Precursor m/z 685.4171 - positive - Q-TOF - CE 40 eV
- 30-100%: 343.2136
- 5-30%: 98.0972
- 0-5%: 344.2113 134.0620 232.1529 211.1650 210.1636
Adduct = [2M+H]+
Formula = C19H26N4O2
Smiles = Cc1ccc(CC(=O)N2CCCCCC2c2noc(C(C)C)n2)cn1
Name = 2-(6-methylpyridin-3-yl)-1-{2-[5-(propan-2-yl)-1,2,4-oxadiazol-3-yl]azepan-1-yl}ethan-1-one
